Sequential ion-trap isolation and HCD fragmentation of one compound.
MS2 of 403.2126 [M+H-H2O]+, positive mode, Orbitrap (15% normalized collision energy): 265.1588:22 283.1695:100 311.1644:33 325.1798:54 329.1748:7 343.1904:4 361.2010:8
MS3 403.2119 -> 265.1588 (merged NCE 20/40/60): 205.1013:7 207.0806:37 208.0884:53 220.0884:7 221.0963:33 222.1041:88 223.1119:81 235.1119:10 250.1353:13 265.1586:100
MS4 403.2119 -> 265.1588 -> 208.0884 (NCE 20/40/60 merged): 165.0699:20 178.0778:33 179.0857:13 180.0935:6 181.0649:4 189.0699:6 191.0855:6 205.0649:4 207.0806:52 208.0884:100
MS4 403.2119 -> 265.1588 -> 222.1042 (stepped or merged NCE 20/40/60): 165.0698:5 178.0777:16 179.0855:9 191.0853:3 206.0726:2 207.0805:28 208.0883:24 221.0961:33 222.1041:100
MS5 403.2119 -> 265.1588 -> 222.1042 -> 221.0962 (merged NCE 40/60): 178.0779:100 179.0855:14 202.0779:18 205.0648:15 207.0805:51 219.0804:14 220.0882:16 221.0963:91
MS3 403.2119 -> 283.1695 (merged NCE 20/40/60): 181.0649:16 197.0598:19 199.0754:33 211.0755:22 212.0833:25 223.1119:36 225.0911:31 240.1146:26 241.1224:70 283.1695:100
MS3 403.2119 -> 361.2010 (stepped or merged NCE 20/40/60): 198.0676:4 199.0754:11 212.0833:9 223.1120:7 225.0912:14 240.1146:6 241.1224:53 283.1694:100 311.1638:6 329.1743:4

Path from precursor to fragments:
C23H31O6+ -(C4H10O5)-> C19H21O+ -(C4H9)-> C15H12O+
C23H31O6+ -(C4H10O5)-> C19H21O+ -(C3H7)-> C16H14O+ -(H)-> C16H13O+
C23H31O6+ -(C4H8O4)-> C19H23O2+
C23H31O6+ -(C2H2O)-> C21H29O5+
1. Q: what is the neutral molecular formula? C23H32O7
2. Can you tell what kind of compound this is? Diterpenoids
3. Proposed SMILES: COC(=O)C1(C)CCC(O)C2(C)c3cc(O)c(C(C)C)cc3C(O)C(OC(C)=O)C12
